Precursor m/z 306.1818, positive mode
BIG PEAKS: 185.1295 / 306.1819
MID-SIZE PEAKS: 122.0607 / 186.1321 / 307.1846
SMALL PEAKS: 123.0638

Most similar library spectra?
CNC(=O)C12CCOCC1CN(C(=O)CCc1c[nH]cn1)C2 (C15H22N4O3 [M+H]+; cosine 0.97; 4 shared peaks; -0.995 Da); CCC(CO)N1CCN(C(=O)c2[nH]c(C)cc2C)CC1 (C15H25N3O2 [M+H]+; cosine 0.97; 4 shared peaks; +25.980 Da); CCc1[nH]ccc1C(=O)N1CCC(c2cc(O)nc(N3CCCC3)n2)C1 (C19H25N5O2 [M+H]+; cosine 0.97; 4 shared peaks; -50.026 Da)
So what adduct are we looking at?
[M+H]+
Which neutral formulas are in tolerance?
C16H23N3O3 (+1.9 ppm), C15H28ClNO3 (-4.1 ppm), C14H20FN7 (-6.2 ppm), C9H20FN9O2 (+7.0 ppm), C14H22F3N3O (+9.9 ppm); 16 CHNOPSFCl formulas within 10 ppm
So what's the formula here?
C16H23N3O3
Which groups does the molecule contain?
amide; tertiary amine; pyridine; piperidine; morpholine
Write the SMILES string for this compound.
CC(=O)N1CCOC2CCN(Cc3nc(C)ccc3O)CC21
Name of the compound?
1-{6-[(3-hydroxy-6-methylpyridin-2-yl)methyl]-octahydro-2H-pyrido[4,3-b][1,4]oxazin-4-yl}ethan-1-one
MS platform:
Bruker timsTOF Pro 2
Which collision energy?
20 eV
CCS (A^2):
170.5
